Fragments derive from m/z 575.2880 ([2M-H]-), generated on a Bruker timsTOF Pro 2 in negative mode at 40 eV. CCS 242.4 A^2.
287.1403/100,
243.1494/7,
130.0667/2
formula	C16H20N2O3
fragments	287.1403 C16H19N2O3-; 243.1494 C15H19N2O-
smiles	CCCC(C)(NC(=O)c1cn(C)c2ccccc12)C(=O)O
